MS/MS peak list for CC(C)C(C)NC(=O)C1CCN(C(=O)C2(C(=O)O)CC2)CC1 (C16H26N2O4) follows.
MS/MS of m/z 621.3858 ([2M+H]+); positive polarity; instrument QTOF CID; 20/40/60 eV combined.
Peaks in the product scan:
111.1036	5
112.0785	9
180.1393	11
181.1722	8
199.1823	4
224.1092	3
275.1768	4
311.1959	100
